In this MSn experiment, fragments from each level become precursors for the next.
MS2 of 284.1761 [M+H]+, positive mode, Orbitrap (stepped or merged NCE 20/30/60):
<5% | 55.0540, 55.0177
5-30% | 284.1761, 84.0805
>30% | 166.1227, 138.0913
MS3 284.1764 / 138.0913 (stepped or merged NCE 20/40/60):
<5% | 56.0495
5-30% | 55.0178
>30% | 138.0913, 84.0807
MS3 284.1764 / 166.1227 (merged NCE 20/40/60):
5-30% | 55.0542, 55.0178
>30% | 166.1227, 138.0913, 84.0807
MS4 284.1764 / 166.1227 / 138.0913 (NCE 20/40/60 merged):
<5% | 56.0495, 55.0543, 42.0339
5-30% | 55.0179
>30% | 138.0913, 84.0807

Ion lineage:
C17H22N3O+, minus C9H10N2 gives C8H12NO+
C17H22N3O+, minus C7H6N2 gives C10H16NO+, minus C2H4 gives C8H12NO+
formula	C17H21N3O
smiles	O=C(C1CCC1)N1CCCC1Cn1cnc2ccccc21
